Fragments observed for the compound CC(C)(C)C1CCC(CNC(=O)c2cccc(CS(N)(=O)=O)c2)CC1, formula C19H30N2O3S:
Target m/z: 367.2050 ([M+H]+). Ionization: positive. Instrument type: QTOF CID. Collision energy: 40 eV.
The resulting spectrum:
91.0548 22 C7H7+
95.0862 3 C7H11+
119.0498 100 C8H7O+
134.0610 8 C8H8NO+
136.0767 5 C8H10NO+
286.2179 3 C19H28NO+
CCS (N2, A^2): 200.6
